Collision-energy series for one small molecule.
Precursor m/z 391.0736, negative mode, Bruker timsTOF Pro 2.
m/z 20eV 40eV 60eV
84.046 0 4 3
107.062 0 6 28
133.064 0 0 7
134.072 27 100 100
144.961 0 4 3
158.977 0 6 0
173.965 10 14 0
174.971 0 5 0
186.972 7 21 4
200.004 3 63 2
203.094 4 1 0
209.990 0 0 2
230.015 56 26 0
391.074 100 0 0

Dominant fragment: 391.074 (C18H17Cl2N4O2-) at low energy, 134.072 (C7H8N3-) at high energy.
Adduct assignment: [M-H]-
Which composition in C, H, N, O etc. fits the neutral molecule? C18H18Cl2N4O2
Name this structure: N-(2-cyclopropylpyrimidin-5-yl)-2-(3,4-dichlorophenyl)morpholine-4-carboxamide
Tentative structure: Clc1ccc(C2CN(C(=O)Nc3cnc(C4CC4)nc3)CCO2)cc1Cl
